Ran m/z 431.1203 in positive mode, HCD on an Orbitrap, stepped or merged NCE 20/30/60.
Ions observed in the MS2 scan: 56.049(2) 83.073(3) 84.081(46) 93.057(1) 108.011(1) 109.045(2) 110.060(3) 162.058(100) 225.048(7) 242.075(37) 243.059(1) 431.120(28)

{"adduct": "[M+H]+", "formula": "C20H22N4O3S2", "groups": "amide, sulfonamide, benzene ring, pyridine, piperidine, thiazole", "smiles": "CS(=O)(=O)N1CCCCC1C(=O)N(Cc1ccccn1)c1nc2ccccc2s1"}
